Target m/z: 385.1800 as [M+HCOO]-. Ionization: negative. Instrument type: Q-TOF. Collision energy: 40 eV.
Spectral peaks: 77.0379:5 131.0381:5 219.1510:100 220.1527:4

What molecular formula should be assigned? C17H28N2O3S
Putative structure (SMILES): CCN(C(=O)NC(c1ccccc1)C(C)C)C(C)CS(C)(=O)=O
Annotated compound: 3-ethyl-3-(1-methanesulfonylpropan-2-yl)-1-(2-methyl-1-phenylpropyl)urea
